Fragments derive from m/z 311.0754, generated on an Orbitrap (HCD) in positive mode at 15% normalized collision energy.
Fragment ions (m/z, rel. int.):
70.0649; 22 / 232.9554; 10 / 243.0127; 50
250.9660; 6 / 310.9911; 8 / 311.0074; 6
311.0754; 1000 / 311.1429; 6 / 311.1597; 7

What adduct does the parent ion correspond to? [M+H]+
Predicted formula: C14H19BrN2O
Key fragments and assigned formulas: 243.0127 C9H12BrN2O+
Compound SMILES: Brc1cnccc1OC1CCN(C2CCCC2)C1
